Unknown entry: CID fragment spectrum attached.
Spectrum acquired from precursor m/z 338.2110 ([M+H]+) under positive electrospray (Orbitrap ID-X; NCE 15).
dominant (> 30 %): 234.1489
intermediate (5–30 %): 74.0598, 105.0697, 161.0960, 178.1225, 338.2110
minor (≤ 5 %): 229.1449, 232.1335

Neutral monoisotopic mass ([M+H]+): 338.2110 - 1.0073 = 337.2037 Da
Of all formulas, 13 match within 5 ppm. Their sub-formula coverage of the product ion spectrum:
C12H25F2N7O2 -0.2 ppm, 65%
C22H27NO2 -1.4 ppm, 99%
C13H29FN5O2P -1.7 ppm, 64%
C15H27N7S -3.4 ppm, 76%
C19H28FNO3 -4.7 ppm, 99%
Tied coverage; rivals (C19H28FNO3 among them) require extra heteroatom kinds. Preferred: C22H27NO2, -1.4 ppm, RDBE 10.
Going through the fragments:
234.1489 C14H20NO2+, loss of C8H8
178.1225 C11H16NO+, loss of C11H12O
161.0960 C11H13O+, loss of C11H15NO
105.0697 C8H9+, loss of C14H19NO2
74.0598 C3H8NO+, loss of C19H20O
Correct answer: CCC(=O)N(C1CCc2c(cccc2OC)C1)C(C)c1ccccc1 with formula C22H27NO2
